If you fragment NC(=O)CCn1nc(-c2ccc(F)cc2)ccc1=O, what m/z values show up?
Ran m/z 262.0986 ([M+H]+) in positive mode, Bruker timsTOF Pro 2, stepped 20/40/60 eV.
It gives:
Product m/z	int [%]
95.030	9
146.040	4
164.052	3
191.062	100
203.063	2
245.072	30
246.081	4
